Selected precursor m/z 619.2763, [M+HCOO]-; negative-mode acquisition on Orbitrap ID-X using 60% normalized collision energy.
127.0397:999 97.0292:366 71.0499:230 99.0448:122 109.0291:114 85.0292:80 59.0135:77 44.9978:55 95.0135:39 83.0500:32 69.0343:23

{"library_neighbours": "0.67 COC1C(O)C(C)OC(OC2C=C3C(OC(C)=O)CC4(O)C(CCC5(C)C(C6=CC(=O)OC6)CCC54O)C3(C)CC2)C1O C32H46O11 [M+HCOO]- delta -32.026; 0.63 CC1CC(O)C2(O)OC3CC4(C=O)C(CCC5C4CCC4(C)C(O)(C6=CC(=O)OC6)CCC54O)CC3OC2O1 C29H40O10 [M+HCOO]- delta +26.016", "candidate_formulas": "C27H47ClN4O3S2 (+0.5 ppm), C31H42O10 (+0.5 ppm), C21H39F4N8O4P (+2.3 ppm), C30H41Cl2FN6 (+4.7 ppm); 195 CHNOPSFCl formulas within 5 ppm", "formula": "C31H42O10", "precursor_ion": "C32H43O12-", "np_class": "Terpenoids; Steroids", "smiles": "CC(=O)OC1CC(C)OC2OC3CC4CCC5C(CCC6(C)C(C7=CC(=O)OC7)CCC56O)C4(C=O)CC3OC12O", "name": "Asclepin", "main_family": "Apocynaceae"}
